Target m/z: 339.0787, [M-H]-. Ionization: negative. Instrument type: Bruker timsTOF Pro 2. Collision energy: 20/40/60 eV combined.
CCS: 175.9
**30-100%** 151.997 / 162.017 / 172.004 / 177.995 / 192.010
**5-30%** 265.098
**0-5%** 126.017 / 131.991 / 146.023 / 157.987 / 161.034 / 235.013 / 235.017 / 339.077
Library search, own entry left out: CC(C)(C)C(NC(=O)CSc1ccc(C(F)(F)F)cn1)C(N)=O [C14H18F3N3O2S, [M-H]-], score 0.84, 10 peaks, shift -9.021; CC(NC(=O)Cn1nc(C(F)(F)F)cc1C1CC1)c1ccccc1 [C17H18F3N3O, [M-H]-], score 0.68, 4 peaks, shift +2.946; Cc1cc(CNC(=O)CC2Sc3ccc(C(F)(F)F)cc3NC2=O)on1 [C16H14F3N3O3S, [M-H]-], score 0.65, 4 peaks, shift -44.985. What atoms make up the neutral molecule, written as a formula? C16H15F3N2OS. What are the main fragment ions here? 192.010 C7H5F3NS-, 177.995 C6H3F3NS-, 172.004 C7H4F2NS-, 151.997 C7H3FNS-. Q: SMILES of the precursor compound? O=C(CSc1ccc(C(F)(F)F)cn1)NCCc1ccccc1.
